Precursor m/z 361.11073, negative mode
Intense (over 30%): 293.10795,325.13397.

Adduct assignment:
[M+Cl]-
Monoisotopic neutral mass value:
326.1413
Formula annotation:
C14H22N4O3S
Fragment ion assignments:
325.13397 C14H21N4O3S-; 293.10795 C13H17N4O2S-
Connectivity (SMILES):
O=C(c1cn[nH]c1)N1CCC(S(=O)(=O)N2CCCCC2)CC1
Instrument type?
Orbitrap ID-X
Collision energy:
NCE 15/20/60 merged
